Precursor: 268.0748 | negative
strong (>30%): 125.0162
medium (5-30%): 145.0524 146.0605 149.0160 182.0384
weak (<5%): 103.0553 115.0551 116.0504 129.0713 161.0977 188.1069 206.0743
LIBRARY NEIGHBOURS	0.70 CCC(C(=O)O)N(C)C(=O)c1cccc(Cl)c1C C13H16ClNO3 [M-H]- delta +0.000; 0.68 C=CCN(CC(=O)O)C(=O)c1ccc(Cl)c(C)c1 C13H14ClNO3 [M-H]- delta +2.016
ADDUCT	[M-H]-
FORMULA	C13H16ClNO3
SMILES	c1c(C(=O)N(CCC)CC(=O)O)ccc(Cl)c1C
NAME	2-[1-(4-chloro-3-methylphenyl)-N-propylformamido]acetic acid
INSTRUMENT	Bruker timsTOF Pro 2
COLLISION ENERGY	40 eV
CCS	233.8
